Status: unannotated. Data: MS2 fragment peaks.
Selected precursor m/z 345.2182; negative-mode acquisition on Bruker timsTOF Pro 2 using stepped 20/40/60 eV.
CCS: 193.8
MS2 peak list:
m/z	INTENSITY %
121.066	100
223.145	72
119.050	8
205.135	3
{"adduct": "[M-H]-", "neutral_mass": "346.2256", "precursor_ion": "C20H29N2O3-", "fragments": "223.145 C12H19N2O2-, 121.066 C8H9O-, 119.050 C8H7O-", "formula": "C20H30N2O3", "rdbe": "7", "groups": "amide; benzene ring", "smiles": "Cc1ccc(OCCC(=O)NC2(C(N)=O)CCC(C)(C)CC2)cc1C"}
